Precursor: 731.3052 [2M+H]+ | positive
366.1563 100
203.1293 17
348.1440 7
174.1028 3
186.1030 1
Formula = C19H19N5O3
Precursor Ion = C38H39N10O6+
Smiles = O=C(Cc1ccc([N+](=O)[O-])cc1)N1CCCC(c2nnc3ccccn23)C1
Name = 2-(4-nitrophenyl)-1-(3-{[1,2,4]triazolo[4,3-a]pyridin-3-yl}piperidin-1-yl)ethan-1-one
Instrument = Bruker timsTOF Pro 2
Collision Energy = 60 eV
Ccs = 242.7
